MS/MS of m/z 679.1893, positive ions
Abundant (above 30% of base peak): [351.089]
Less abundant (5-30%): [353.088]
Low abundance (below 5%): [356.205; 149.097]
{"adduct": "[2M+Na]+", "formula": "C16H16N4O2S", "smiles": "CC(CCc1ccco1)NC(=O)c1csc(-c2ncccn2)n1", "instrument": "Bruker timsTOF Pro 2", "collision_energy": "20 eV", "ccs": "254.0"}
